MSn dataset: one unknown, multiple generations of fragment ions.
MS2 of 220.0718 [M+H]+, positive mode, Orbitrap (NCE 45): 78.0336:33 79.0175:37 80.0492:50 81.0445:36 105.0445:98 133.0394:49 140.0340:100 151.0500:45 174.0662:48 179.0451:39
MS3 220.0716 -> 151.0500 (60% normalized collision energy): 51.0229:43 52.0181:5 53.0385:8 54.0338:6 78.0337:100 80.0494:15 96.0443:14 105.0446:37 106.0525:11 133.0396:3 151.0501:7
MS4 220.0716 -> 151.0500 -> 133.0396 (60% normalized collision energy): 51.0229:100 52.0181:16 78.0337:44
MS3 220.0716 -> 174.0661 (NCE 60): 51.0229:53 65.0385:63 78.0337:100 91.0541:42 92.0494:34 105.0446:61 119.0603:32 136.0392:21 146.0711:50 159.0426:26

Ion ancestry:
C10H10N3O3+ -(CH2O2)-> C9H8N3O+
1. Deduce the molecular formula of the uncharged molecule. C10H9N3O3
2. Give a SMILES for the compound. Cn1cc(-n2cc(C(=O)O)ccc2=O)cn1
